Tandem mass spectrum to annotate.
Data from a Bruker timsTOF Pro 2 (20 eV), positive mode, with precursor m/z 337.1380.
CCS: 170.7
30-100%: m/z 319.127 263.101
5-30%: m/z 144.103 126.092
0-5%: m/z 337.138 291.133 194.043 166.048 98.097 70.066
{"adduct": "[M+H]+", "formula": "C14H19F3N2O4", "groups": "carboxylic acid, amide, lactam, trifluoromethyl", "smiles": "CC(CN(C(=O)C1CC(=O)N(CC(F)(F)F)C1)C1CC1)C(=O)O"}
